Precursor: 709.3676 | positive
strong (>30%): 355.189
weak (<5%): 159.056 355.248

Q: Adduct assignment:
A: [2M+H]+
Q: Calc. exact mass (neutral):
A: 354.1804
Q: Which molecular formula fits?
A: C18H22N6O2
Q: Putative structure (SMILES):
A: CCn1c(C2CCN(C(=O)c3ccc4c(c3)ncn4C)CC2)n[nH]c1=O
Q: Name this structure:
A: 4-ethyl-3-[1-(1-methyl-1H-1,3-benzodiazole-5-carbonyl)piperidin-4-yl]-4,5-dihydro-1H-1,2,4-triazol-5-one
Q: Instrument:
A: Bruker timsTOF Pro 2
Q: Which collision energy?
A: 20 eV
Q: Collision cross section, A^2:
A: 265.6
